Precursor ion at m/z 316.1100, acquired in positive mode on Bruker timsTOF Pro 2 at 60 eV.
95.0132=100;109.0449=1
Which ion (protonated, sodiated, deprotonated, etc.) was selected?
[M+H]+
Formula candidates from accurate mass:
C8H16ClF2N7O2 (+1.6 ppm), C16H14FN3O3 (+2.6 ppm), C24H13N (-6.6 ppm), C14H22NO3PS (-9.8 ppm); 50 CHNOPSFCl formulas within 10 ppm
Formula:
C16H14FN3O3
RDBE:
11
Give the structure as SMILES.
Cc1ccc(-c2noc(C(C)NC(=O)c3ccoc3)n2)c(F)c1
